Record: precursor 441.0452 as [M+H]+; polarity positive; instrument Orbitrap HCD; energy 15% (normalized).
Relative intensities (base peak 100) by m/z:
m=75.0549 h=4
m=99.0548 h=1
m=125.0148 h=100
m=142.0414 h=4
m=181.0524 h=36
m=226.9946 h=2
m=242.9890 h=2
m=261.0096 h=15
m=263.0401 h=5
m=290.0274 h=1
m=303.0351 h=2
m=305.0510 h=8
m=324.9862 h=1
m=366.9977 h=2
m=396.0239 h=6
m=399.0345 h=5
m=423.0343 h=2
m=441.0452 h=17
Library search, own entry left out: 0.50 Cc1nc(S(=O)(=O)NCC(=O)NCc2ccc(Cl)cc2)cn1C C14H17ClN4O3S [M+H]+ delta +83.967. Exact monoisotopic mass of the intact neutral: 440.0380. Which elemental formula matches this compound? C17H17ClN4O4S2. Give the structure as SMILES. C(NS(=O)(=O)c1cc(-c2noc(C)n2)sc1C)C(=O)NCc1ccccc1Cl. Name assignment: N-[(2-CHLOROPHENYL)METHYL]-2-[2-METHYL-5-(5-METHYL-1,2,4-OXADIAZOL-3-YL)THIOPHENE-3-SULFONAMIDO]ACETAMIDE.
